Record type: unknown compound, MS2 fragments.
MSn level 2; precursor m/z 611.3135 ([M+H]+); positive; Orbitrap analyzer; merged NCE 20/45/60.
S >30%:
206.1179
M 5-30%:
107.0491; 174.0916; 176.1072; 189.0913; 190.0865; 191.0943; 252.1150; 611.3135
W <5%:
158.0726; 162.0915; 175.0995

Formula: C37H42N2O6
Name: Liensinine
Smiles: COc1cc2c(cc1OC)C(Cc1ccc(O)c(Oc3cc4c(cc3OC)CCN(C)C4Cc3ccc(O)cc3)c1)N(C)CC2
Reported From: Nelumbo nucifera
